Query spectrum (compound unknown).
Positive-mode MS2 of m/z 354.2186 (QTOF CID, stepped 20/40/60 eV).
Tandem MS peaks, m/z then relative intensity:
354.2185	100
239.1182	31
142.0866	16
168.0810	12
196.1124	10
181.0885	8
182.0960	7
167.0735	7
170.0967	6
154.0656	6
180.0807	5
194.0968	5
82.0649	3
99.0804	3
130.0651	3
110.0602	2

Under [M+H]+, neutral M equals 354.2186 - 1.0073 = 353.2113 Da.
Neutral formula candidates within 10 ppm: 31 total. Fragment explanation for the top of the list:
C12H29FN7O2P +2.5 ppm, 62%
C21H27N3O2 +2.8 ppm, 95%
C11H25F2N9O2 +4.0 ppm, 81%
C13H31N5O4S +4.7 ppm, 59%
The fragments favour C21H27N3O2 (+2.8 ppm; RDBE 10).
Consistent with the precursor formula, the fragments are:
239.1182 C15H15N2O+, loss of C6H13NO
196.1124 C14H14N+, loss of C7H14N2O2
181.0885 C13H11N+, loss of C8H17N2O2
168.0810 C12H10N+, loss of C9H18N2O2
142.0866 C7H12NO2+, loss of C14H16N2
These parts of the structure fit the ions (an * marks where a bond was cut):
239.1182 *C(=O)N1CCC(c2ccnc3ccccc23)CC1
196.1124 *CCC(CC*)c1ccnc2ccccc12
142.0866 *C(=O)N1CCC(COC)C1
Note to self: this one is COCC1CCN(C(=O)N2CCC(c3ccnc4ccccc34)CC2)C1, C21H27N3O2.
